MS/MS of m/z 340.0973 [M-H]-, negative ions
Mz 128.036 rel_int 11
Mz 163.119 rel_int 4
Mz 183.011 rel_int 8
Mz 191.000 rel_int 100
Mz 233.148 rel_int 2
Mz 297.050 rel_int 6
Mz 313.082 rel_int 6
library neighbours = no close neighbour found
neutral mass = 341.1043
candidate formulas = C12H13F2N7O3 (-0.6 ppm), C17H16ClN5O (+0.7 ppm), C11H17F6NO4 (-4.7 ppm), C10H21ClN5O4P (+7.6 ppm), C9H17ClFN7O4 (+9.1 ppm); 80 CHNOPSFCl formulas within 10 ppm
formula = C17H16ClN5O
fragments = 297.050 C15H10ClN4O-
groups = amide; benzene ring; pyridine; pyrazole; aryl chloride
smiles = CN(C)c1ccc(C(=O)Nc2cnn(-c3ccccc3Cl)c2)cn1
instrument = Bruker timsTOF Pro 2
collision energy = 40 eV
ccs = 189.2
